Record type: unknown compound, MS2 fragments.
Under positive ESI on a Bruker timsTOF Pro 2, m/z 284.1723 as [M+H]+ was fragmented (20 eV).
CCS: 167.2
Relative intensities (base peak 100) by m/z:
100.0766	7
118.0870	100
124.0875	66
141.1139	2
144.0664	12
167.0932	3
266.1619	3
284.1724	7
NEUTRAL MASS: 283.1644
PRECURSOR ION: C12H22N5O3+
FRAGMENTS: 144.0664 C6H10NO3+; 124.0875 C6H10N3+; 118.0870 C5H12NO2+
DIAGNOSTIC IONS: 100.0766 = methylene-morpholinium
FORMULA: C12H21N5O3
RDBE: 5
GROUPS: alcohol, urea, morpholine
SMILES: C(NC(=O)N1CCOCC1CO)c1nn(CC)nc1C
NAME: (3R)-N-[(2-ethyl-5-methyl-2H-1,2,3-triazol-4-yl)methyl]-3-(hydroxymethyl)morpholine-4-carboxamide
